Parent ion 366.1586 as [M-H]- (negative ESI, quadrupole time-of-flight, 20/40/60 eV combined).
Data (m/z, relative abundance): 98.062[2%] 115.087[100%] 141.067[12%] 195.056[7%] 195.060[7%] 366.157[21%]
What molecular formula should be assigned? C18H26ClN3O3. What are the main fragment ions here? 141.067 C6H9N2O2-; 115.087 C5H11N2O-. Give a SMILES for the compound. CCNC(=O)C(C)NC(=O)NCC1(c2cccc(Cl)c2)CCOCC1.
